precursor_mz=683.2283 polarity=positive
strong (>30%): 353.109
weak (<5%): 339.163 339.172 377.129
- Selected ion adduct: [2M+Na]+
- Neutral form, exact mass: 330.1191
- Which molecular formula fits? C15H17F3N2O3
- MS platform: Bruker timsTOF Pro 2
- Which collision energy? 20 eV
- Collision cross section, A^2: 251.5
